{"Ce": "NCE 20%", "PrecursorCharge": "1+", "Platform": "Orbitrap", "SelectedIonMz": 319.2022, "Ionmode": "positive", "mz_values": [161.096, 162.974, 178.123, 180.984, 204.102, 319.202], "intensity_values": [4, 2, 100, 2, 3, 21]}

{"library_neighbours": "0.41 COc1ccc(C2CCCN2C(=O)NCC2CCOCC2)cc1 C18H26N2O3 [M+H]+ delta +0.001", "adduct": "[M+H]+", "candidate_formulas": "C11H26N8OS (-0.3 ppm), C18H26N2O3 (+1.8 ppm), C16H31O4P (-3.4 ppm), C13H27ClN6O (+4.5 ppm); 8 CHNOPSFCl formulas within 5 ppm", "formula": "C18H26N2O3", "precursor_ion": "C18H27N2O3+", "smiles": "COc1ccccc1C1CCN(C(=O)NC2CCC(O)CC2)C1"}
